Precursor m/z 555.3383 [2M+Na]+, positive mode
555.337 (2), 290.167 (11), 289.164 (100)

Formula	C13H22N4O2
Precursor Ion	C26H44N8NaO4+
Rdbe	5
Instrument	Bruker timsTOF Pro 2
Collision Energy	20 eV
Ccs	234.0
